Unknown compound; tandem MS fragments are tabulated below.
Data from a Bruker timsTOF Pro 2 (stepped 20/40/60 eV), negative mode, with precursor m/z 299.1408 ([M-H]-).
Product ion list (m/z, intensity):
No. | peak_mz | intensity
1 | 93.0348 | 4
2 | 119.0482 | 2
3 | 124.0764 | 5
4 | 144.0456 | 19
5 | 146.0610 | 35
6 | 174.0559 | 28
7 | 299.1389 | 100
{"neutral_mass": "300.1474", "fragments": "174.0559 C10H8NO2-, 146.0610 C9H8NO-, 144.0456 C9H6NO-, 124.0764 C7H10NO-, 93.0348 C6H5O-", "formula": "C17H20N2O3", "name": "2-(cyclopent-2-en-1-yl)-N-[1-(3-oxo-3,4-dihydro-2H-1,4-benzoxazin-6-yl)ethyl]acetamide", "smiles": "CC(NC(=O)CC1C=CCC1)c1ccc2c(c1)NC(=O)CO2"}
